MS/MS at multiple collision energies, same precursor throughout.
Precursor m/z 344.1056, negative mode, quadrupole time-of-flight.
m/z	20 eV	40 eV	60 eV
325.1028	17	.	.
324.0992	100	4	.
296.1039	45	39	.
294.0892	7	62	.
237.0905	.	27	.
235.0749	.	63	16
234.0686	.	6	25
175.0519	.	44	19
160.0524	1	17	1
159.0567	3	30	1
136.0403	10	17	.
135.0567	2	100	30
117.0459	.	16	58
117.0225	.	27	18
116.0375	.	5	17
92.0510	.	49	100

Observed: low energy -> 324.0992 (C17H14N3O4-) base peak; high energy -> 92.0510 (C6H6N-) base peak.
Adduct	[M-H]-
Fragments	324.0992 C17H14N3O4-, 296.1039 C16H14N3O3-, 159.0567 C9H7N2O-, 136.0403 C7H6NO2-, 135.0567 C7H7N2O-, 117.0459 C7H5N2-, 117.0225 C7H3NO-, 92.0510 C6H6N-
Formula	C17H16FN3O4
Smiles	O=C(CNc1cc(C(=O)OC)ccc1F)Nc1ccc(C(N)=O)cc1
Name	methyl 3-({[(4-carbamoylphenyl)carbamoyl]methyl}amino)-4-fluorobenzoate
